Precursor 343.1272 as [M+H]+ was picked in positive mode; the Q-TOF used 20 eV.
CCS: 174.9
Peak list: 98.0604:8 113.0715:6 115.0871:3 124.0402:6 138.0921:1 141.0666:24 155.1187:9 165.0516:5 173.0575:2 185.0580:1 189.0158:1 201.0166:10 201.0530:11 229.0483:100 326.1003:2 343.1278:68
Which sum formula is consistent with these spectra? C16H17F3N2O3
SMILES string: C=CCOc1ccc(C(F)(F)F)cc1C(=O)N1CCC(C(N)=O)C1
